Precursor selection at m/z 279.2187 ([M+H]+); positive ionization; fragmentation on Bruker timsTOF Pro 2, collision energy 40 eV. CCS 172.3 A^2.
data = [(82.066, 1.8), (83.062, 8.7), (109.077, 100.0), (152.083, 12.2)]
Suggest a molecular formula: C15H26N4O. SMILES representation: CC(C)(C)n1cc(C(C)NC(=O)NC(C)C=C)c(C)n1.
